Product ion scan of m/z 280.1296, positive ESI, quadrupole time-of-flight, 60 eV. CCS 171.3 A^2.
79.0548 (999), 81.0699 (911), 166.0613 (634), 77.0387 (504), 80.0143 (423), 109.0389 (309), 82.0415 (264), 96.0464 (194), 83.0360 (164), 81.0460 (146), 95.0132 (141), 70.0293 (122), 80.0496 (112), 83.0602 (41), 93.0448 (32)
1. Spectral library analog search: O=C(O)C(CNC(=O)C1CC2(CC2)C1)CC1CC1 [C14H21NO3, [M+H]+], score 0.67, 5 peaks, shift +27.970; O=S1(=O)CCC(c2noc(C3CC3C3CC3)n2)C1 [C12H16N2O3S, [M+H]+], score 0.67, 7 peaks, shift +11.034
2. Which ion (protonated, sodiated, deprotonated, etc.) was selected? [M+H]+
3. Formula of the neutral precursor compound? C13H17N3O4
4. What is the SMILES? Cn1nc(C(=O)NCC(C(=O)O)C2CCC2)ccc1=O
